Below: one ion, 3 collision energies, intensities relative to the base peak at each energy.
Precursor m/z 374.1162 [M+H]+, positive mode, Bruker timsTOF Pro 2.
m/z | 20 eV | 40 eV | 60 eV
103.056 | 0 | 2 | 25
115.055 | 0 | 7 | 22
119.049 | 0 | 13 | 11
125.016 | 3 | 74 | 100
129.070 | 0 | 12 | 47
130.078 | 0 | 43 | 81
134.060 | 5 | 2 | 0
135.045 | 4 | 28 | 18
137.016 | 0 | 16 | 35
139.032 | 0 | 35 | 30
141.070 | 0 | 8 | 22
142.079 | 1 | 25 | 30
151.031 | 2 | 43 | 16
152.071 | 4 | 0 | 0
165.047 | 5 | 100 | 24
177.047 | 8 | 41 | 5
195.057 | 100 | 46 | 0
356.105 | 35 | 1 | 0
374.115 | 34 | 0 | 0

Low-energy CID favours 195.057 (C11H12ClO+), whereas high-energy CID favours 125.016 (C7H6Cl+).
1. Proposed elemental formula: C20H20ClNO4
2. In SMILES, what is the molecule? O=C(O)c1cccc(CNC(=O)C2(c3cccc(Cl)c3)CCOCC2)c1
